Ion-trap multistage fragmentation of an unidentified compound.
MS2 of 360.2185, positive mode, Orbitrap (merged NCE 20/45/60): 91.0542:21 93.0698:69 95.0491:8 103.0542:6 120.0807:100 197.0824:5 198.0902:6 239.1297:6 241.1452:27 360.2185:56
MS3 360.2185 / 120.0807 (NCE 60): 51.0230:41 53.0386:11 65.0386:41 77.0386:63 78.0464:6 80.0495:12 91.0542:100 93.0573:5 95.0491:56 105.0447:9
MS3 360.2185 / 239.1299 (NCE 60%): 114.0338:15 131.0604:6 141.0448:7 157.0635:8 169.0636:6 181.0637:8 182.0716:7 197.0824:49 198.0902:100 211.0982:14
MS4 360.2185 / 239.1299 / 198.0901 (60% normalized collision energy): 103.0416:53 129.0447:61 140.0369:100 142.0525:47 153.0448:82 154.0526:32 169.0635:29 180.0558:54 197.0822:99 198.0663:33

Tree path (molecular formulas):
C22H26N5+, minus C14H16N4 gives C8H10N+
C22H26N5+, minus C8H11N gives C14H15N4+, minus C3H5 gives C11H10N4+
{"adduct": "[M+H]+", "formula": "C22H25N5", "class": "Organoheterocyclic compounds > Quinolines and derivatives > Imidazoquinolines", "smiles": "CCCCc1nc2c(N)nc3ccccc3c2n1Cc1ccc(CN)cc1", "name": "TLR7/8 agonist 1"}
